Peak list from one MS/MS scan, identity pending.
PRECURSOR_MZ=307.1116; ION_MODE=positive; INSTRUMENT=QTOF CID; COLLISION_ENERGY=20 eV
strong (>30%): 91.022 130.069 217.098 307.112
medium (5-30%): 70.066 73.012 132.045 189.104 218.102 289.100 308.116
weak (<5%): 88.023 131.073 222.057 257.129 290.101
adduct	[M+H]+
neutral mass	306.1038
precursor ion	C15H19N2O3S+
fragments	217.098 C12H13N2O2+; 189.104 C11H13N2O+; 132.045 C8H6NO+; 130.069 C6H12NS+; 91.022 C3H7OS+
formula	C15H18N2O3S
rdbe	8
groups	amide, nitrile, benzene ring
smiles	CC1CN(C(=O)COc2ccc(C#N)cc2)CC(C)S1=O
